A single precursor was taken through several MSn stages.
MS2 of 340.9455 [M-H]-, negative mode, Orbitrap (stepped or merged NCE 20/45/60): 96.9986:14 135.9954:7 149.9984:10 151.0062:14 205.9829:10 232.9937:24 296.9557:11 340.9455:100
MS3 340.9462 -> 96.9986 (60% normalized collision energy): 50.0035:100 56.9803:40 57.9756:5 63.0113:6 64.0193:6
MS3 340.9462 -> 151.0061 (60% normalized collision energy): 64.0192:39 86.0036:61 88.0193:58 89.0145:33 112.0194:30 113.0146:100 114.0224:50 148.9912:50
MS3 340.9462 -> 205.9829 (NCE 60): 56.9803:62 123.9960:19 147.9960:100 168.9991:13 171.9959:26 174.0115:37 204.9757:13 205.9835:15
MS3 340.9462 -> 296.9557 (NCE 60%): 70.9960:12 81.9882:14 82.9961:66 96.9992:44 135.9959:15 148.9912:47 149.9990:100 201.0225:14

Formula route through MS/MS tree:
C12H6ClN2O4S2- -(C5H2O4S2)-> C7H4ClN2-
C12H6ClN2O4S2- -(CO2)-> C11H6ClN2O2S2-
Formula: C12H7ClN2O4S2
Smiles: N#Cc1cc(NS(=O)(=O)c2ccc(C(=O)O)s2)ccc1Cl
